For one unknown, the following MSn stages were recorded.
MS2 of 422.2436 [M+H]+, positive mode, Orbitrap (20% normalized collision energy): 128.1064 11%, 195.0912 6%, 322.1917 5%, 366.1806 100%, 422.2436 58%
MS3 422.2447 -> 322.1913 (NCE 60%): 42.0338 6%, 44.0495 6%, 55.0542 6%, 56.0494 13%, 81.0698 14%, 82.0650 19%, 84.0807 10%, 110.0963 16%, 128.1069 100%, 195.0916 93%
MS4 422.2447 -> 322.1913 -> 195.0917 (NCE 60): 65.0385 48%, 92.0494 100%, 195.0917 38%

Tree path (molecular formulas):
C25H32N3O3+ -(C5H8O2)-> C20H24N3O+ -(C7H13NO)-> C13H11N2+
Q: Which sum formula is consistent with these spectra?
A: C25H31N3O3
Q: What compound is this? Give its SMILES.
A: CC(C)(C)OC(=O)N1CCC(C(CO)n2c(-c3ccccc3)nc3ccccc32)CC1
